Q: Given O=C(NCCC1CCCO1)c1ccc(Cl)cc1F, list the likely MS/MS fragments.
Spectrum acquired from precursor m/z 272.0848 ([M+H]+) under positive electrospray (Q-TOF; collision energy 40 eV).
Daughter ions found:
79.0546 3
81.0702 4
128.9906 10
156.9856 100
174.0121 4
CCS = 156.8
